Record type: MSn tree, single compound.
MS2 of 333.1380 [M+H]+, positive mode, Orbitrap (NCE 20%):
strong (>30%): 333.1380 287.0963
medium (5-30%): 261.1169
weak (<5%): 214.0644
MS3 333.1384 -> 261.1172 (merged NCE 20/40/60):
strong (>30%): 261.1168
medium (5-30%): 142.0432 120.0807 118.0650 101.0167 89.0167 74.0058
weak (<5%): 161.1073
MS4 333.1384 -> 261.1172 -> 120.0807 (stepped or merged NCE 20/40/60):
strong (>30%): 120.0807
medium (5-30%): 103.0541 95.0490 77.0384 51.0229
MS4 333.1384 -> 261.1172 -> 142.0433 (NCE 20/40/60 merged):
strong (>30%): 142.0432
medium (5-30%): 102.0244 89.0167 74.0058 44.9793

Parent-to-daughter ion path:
C16H21N4O2S+ -(C3H4O2)-> C13H17N4S+ -(C5H7N3S)-> C8H10N+
C16H21N4O2S+ -(C3H4O2)-> C13H17N4S+ -(C8H9N)-> C5H8N3S+
{"formula": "C16H20N4O2S", "smiles": "CCOC(=O)c1sc(N2CCN(c3ccccc3)CC2)nc1N"}
